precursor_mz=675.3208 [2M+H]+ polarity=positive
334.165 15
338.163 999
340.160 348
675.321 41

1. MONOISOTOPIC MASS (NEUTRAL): 337.1557
2. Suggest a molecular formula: C17H24ClN3O2
3. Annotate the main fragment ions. 338.163 C17H25ClN3O2+
4. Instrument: Bruker timsTOF Pro 2
5. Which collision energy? 20 eV
6. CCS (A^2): 263.6
